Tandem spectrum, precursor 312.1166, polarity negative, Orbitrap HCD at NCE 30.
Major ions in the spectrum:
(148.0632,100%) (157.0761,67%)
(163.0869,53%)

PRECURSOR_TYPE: [M-H]-
Formula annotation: C17H19N3OS
For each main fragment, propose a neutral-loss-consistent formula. 163.0869 C9H11N2O-; 148.0632 C8H8N2O-
Hydrogen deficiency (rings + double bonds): 10
What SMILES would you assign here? COc1ccc(C(C)=NNC(=S)Nc2cccc(C)c2)cc1
